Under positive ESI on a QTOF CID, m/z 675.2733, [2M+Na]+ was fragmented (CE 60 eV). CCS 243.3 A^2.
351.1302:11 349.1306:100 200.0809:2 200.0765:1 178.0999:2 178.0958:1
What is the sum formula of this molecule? C14H22N4O3S
Interpreted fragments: 349.1306 C14H22N4NaO3S+
Present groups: amide, sulfonamide, piperidine, pyrazole
Give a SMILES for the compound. O=C(c1cc[nH]n1)N1CCCC(S(=O)(=O)NC2CCCC2)C1
